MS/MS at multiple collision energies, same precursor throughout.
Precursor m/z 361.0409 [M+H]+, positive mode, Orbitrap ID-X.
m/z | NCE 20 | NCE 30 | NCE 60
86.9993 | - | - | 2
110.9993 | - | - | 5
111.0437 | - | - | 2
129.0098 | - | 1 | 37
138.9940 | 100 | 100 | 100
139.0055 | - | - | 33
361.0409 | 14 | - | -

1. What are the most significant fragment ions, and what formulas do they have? 138.9940 C7H4ClO+
2. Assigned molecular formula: C17H13ClN2O3S
3. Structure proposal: CSc1nc2cc3c(cc2n1C(=O)c1cccc(Cl)c1)OCCO3
